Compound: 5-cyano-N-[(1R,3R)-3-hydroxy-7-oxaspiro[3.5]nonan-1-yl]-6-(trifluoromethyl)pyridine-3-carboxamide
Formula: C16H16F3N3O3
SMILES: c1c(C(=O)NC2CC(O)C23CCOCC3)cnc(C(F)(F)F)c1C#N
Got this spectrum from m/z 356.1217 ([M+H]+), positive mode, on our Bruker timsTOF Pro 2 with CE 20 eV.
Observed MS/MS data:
m/z (Th), intensity [%], Annotation
77.039, 6, 
79.055, 8, 
93.070, 35, C7H9+
95.086, 13, C7H11+
105.070, 65, C8H9+
123.081, 100, C8H11O+
150.056, 7, 
216.039, 9, C8H5F3N3O+
308.101, 27, C15H13F3N3O+
320.101, 10, C16H13F3N3O+
338.112, 43, C16H15F3N3O2+
356.122, 31, C16H17F3N3O3+
CCS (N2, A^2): 183.8
